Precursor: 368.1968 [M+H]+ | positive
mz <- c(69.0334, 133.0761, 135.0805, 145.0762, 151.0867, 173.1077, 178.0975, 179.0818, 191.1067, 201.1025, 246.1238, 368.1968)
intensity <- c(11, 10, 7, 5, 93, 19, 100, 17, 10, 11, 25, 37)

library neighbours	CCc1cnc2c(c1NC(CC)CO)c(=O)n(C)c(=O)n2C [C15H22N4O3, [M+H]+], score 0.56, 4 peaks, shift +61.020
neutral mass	367.1896
candidate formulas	C21H25N3O3 (-0.2 ppm), C18H29ClF3NO (+1.5 ppm), C16H26ClN7O (+2.1 ppm), C15H26N7O2P (+2.6 ppm), C14H22FN9O2 (+4.0 ppm); 23 CHNOPSFCl formulas within 5 ppm
formula	C21H25N3O3
fragments	246.1238 C13H16N3O2+; 201.1025 C12H13N2O+; 178.0975 C9H12N3O+; 173.1077 C11H13N2+; 151.0867 C8H11N2O+
rdbe	11
groups	amide, benzene ring, pyridine
smiles	Cc1ccc(OCCCC(=O)N2CCCc3ccc(C(N)=O)nc32)cc1C
instrument	Orbitrap ID-X
collision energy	stepped or merged NCE 15/20/30/60
